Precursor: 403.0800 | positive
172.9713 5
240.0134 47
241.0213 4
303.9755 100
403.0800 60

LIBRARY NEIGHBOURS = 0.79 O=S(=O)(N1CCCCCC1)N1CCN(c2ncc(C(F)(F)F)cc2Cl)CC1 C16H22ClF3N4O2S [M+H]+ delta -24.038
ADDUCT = [M+H]+
NEUTRAL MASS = 402.0725
FORMULA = C15H23BrN4O2S
FRAGMENTS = 303.9755 C9H11BrN3O2S+, 240.0134 C9H11BrN3+, 172.9713 C5H6BrN2+
RDBE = 6
SMILES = CC1CCN(S(=O)(=O)N2CCN(c3ccc(Br)cn3)CC2)CC1
NAME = 1-(5-bromopyridin-2-yl)-4-[(4-methylpiperidin-1-yl)sulfonyl]piperazine
INSTRUMENT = Orbitrap ID-X
COLLISION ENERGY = NCE 20%
